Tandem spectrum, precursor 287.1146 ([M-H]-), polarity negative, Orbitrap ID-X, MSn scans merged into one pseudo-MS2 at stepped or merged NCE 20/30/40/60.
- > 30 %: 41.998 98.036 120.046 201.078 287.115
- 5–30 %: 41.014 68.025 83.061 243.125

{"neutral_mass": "288.1222", "formula": "C14H16N4O3", "smiles": "O=C(NCc1ncnn1C(C)C)c1cccc(C(=O)O)c1"}
